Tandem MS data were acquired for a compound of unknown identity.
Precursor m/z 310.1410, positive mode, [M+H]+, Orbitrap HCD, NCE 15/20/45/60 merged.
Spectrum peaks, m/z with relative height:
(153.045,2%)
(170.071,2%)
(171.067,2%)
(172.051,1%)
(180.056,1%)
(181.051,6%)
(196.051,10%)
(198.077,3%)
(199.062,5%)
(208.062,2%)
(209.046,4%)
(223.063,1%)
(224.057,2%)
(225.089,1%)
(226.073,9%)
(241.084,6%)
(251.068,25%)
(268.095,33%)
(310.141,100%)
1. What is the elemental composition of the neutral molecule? C15H15N7O
2. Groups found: benzene ring; pyrazole; pyrimidine
3. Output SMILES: CC(C)n1nc(-c2ccc3oc(N)nc3c2)c2c(N)ncnc21
4. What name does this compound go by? Sapanisertib
